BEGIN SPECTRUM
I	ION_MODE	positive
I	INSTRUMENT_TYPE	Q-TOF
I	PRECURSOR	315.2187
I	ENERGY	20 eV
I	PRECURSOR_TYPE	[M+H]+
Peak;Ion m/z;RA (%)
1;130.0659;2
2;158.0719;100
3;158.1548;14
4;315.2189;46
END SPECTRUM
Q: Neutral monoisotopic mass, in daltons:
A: 314.2107
Q: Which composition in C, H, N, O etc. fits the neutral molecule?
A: C18H26N4O
Q: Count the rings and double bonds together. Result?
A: 8
Q: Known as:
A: {[(2S,3R)-2-tert-butyloxolan-3-yl]methyl}({[3-(pyridin-3-yl)-1H-pyrazol-4-yl]methyl})amine
Q: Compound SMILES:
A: CC(C)(C)C1OCCC1CNCc1c[nH]nc1-c1cccnc1
